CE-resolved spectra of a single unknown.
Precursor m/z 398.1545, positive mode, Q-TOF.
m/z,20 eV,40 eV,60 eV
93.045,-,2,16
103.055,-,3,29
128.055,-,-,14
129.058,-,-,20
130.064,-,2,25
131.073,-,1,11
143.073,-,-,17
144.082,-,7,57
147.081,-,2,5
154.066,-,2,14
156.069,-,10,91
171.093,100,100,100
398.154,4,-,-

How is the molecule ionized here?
[M+H]+
Formula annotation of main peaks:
171.093 C11H11N2+; 154.066 C11H8N+; 103.055 C8H7+
Formula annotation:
C21H23N3O3S
Resolved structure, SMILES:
CC(NS(=O)(=O)CCc1ccc2c(c1)CCO2)c1ccccc1-n1cccn1
